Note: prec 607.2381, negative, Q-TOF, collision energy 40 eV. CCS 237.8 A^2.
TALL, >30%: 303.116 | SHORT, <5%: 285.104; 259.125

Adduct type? [2M-H]-
Enter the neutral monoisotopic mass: 304.1223
MolecularFormula: C16H17FN2O3
Resolved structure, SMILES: O=C(O)CC1CCN(C(=O)c2cc3c(F)cccc3[nH]2)CC1
What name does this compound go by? 2-[1-(4-fluoro-1H-indole-2-carbonyl)piperidin-4-yl]acetic acid
